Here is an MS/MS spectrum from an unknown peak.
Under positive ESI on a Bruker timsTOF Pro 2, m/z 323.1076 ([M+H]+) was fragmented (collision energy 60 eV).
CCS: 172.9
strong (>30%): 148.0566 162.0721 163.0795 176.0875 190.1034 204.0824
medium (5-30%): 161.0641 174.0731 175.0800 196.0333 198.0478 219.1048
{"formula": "C15H16ClFN4O", "smiles": "Cc1c(F)cc(Cl)c2c1CCCN2C(=O)C(C)n1cncn1"}
